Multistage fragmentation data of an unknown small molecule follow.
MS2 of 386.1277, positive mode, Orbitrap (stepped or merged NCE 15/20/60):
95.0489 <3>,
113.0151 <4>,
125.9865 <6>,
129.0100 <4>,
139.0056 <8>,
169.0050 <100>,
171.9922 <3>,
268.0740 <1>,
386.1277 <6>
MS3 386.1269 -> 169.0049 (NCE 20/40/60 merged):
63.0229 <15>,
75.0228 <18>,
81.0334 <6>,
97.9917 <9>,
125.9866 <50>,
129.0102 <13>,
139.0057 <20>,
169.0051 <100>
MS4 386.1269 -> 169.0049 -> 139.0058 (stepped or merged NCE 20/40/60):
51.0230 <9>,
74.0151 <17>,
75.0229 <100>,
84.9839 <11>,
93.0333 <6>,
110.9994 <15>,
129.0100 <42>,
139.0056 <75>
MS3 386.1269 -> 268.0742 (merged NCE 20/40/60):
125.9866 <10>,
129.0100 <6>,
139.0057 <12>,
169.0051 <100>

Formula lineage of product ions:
C20H21ClN3O3+ -(C12H15N3O)-> C8H6ClO2+
Adduct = [M+H]+
Formula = C20H20ClN3O3
Smiles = COc1ccc(Cl)cc1C(=O)N(Cc1nc(-c2ccccc2)no1)C(C)C
